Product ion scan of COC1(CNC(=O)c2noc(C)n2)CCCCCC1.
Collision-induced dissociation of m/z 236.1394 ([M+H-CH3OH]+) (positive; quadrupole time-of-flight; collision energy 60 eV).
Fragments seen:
- >30%: 79.055, 77.039, 67.055, 91.054, 81.069
- 5-30%: 69.993, 111.019, 65.039, 105.071, 65.036, 80.062
- <5%: 82.066, 80.049, 92.065, 107.087, 83.024
CCS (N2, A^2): 151.8
